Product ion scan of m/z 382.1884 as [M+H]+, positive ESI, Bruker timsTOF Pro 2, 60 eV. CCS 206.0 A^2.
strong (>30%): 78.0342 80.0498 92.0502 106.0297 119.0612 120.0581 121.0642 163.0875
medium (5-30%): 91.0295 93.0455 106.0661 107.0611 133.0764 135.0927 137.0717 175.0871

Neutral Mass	381.1801
Precursor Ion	C20H24N5O3+
Fragments	163.0875 C9H11N2O+; 106.0297 C6H4NO+; 78.0342 C5H4N+
Formula	C20H23N5O3
Rdbe	12
Groups	amide; aniline nitrogen; pyridine; morpholine
Smiles	Cc1noc2nc(C(C)C)cc(C(=O)Nc3ccc(N4CCOCC4)cn3)c12
